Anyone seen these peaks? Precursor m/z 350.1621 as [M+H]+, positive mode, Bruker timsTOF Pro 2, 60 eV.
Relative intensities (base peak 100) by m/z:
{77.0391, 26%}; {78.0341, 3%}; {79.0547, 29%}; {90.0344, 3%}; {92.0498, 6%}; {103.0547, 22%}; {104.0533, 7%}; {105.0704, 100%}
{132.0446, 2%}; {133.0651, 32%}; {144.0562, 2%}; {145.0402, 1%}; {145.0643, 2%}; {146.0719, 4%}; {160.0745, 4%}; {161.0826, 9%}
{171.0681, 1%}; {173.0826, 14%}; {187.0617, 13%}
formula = C19H19N5O2
smiles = n1(-c2cccc(NC(=O)CNC(=O)c3cc(C)cc(C)c3)c2)cnnc1
